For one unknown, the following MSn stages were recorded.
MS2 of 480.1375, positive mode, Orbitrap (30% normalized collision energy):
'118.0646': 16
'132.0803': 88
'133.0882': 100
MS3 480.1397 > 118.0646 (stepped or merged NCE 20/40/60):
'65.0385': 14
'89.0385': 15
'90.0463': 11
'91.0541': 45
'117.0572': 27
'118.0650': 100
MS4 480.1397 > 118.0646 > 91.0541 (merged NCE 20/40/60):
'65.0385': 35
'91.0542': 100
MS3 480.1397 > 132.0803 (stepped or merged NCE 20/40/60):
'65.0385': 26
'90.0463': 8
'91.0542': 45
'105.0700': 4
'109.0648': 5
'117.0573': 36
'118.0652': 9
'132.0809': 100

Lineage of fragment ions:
C25H23FN3O4S+ -(C17H15FN2O4S)-> C8H8N+ -(CHN)-> C7H7+
C25H23FN3O4S+ -(C16H13FN2O4S)-> C9H10N+
ADDUCT	[M+H]+
FORMULA	C25H22FN3O4S
SMILES	CC1Cc2ccccc2N1S(=O)(=O)c1ccc(F)c(C(=O)Nc2ccc3c(c2)CCC(=O)N3)c1
